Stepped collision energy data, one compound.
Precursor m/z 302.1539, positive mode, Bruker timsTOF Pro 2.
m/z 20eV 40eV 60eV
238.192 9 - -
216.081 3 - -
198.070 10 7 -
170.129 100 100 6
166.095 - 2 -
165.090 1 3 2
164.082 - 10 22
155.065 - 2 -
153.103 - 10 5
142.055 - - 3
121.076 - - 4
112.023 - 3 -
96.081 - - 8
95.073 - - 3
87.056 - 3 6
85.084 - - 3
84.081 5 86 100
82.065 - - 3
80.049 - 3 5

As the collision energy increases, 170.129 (C8H16N3O+) gives way to 84.081 (C5H10N+) as the dominant ion.
Anyone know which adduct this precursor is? [M+H]+. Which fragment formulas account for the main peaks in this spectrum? 198.070 C8H12N3OS+, 170.129 C8H16N3O+, 84.081 C5H10N+. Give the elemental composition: C13H23N3O3S. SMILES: N1(S(=O)(=O)CC2(C)CC2)CCCC(N2CCNC2=O)C1.
